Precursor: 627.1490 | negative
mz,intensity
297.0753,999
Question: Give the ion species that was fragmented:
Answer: [M+Cl]-
Question: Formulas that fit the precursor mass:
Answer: C28H32O14 (+0.7 ppm), C35H38Cl2S2 (+0.7 ppm), C22H32F3N8O2PS2 (+2.8 ppm), C21H32ClF2N10O2PS (-4.8 ppm); 408 CHNOPSFCl formulas within 5 ppm
Question: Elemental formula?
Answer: C28H32O14
Question: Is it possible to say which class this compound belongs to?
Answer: Phenylpropanoids and polyketides > Isoflavonoids > Isoflavonoid O-glycosides
Question: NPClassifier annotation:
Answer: Shikimates and Phenylpropanoids / Isoflavonoids / Isoflavones
Question: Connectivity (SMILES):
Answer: COc1ccc(-c2coc3c(OC)c(OC4OC(COC5OCC(O)(CO)C5O)C(O)C(O)C4O)ccc3c2=O)cc1
Question: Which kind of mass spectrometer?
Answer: Orbitrap ID-X
Question: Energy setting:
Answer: NCE 20
